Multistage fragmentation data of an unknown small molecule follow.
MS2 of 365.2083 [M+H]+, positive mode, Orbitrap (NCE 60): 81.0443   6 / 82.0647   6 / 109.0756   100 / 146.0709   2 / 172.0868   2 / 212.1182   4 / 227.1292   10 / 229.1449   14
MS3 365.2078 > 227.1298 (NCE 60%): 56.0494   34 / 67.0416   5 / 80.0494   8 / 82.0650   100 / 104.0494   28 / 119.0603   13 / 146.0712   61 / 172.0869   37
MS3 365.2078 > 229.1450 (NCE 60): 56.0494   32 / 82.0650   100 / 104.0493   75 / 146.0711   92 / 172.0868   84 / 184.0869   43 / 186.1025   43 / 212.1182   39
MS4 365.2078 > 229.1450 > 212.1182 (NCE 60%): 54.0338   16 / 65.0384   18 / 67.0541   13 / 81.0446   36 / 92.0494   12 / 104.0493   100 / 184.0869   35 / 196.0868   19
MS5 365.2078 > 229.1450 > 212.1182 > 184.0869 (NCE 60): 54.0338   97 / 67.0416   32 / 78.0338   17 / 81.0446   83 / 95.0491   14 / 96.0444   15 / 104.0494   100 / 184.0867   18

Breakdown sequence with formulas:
C20H25N6O+ -(C7H10N2O)-> C13H15N4+
C20H25N6O+ -(C7H8N2O)-> C13H17N4+ -(H3N)-> C13H14N3+ -(C2H4)-> C11H10N3+
Question: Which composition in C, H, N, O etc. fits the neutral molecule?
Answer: C20H24N6O
Question: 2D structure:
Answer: CC(C)(C(=O)N1CCC(c2nc(-c3ccccc3)n[nH]2)CC1)c1cnc[nH]1
